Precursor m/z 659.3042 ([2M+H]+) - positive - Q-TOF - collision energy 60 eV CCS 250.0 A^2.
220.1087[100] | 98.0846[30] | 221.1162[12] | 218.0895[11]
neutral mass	329.1488
formula	C16H19N5O3
groups	amide, tertiary amine, pyridine, piperazine
smiles	c1ncc(O)cc1C(=O)N1CCN(C)C(c2nc(C3CC3)no2)C1
